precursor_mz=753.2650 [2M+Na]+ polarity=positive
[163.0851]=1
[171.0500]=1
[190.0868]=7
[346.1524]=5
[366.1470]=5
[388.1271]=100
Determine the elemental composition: C20H19N3O4. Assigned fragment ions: 388.1271 C20H19N3NaO4+, 190.0868 C11H12NO2+. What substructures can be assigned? lactam; methoxy; benzene ring; morpholine. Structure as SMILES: COc1ccccc1-c1noc(C2OCC(=O)N(C)C2c2ccccc2)n1. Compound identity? 6-[3-(2-methoxyphenyl)-1,2,4-oxadiazol-5-yl]-4-methyl-5-phenylmorpholin-3-one. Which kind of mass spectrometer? Bruker timsTOF Pro 2. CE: 40 eV. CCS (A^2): 259.3.
